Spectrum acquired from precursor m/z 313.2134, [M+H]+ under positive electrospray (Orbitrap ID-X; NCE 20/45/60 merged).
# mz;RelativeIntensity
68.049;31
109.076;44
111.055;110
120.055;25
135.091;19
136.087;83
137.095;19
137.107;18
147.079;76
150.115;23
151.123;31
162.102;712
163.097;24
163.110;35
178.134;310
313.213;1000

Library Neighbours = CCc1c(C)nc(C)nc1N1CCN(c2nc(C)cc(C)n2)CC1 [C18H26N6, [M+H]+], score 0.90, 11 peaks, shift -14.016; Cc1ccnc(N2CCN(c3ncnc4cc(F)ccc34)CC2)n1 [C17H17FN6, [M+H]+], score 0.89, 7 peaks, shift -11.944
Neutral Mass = 312.2062
Formula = C17H24N6
Fragments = 178.134 C10H16N3+; 163.110 C9H13N3+; 162.102 C9H12N3+; 147.079 C8H9N3+; 136.087 C7H10N3+
Smiles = Cc1cnc(N2CCN(c3cc(C)nc(C(C)C)n3)CC2)nc1
